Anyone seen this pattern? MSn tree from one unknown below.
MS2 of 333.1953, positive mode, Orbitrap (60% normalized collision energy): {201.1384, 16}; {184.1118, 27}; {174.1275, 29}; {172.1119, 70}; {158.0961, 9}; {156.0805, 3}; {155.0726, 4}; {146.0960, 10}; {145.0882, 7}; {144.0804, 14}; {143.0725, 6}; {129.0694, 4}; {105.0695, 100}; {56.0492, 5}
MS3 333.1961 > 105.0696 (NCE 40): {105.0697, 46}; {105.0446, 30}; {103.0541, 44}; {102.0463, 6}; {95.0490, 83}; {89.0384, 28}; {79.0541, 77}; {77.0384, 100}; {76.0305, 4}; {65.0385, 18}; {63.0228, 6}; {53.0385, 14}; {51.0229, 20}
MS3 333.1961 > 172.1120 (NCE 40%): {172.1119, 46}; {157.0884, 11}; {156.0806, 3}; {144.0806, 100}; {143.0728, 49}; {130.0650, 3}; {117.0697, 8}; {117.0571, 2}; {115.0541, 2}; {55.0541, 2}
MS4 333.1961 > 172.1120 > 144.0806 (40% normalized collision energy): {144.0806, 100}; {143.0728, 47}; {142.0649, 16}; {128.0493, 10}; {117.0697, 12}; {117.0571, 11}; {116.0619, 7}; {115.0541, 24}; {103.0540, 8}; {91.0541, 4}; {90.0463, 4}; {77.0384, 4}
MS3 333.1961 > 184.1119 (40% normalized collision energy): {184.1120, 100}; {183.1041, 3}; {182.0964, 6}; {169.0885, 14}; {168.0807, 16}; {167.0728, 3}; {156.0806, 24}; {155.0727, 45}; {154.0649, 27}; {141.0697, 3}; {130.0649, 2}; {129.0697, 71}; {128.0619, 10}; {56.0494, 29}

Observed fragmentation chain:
C22H25N2O+ -(C14H16N2O)-> C8H9+
C22H25N2O+ -(C10H11NO)-> C12H14N+ -(C2H4)-> C10H10N+
C22H25N2O+ -(C9H11NO)-> C13H14N+
{"adduct": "[M+H]+", "formula": "C22H24N2O", "smiles": "CCn1cc2c3c(cccc31)CN(C(=O)Cc1ccccc1C)CC2", "name": "1-(1-ETHYL-1,3,4,6-TETRAHYDRO-5H-AZEPINO[5,4,3-CD]INDOL-5-YL)-2-(2-METHYLPHENYL)-1-ETHANONE"}
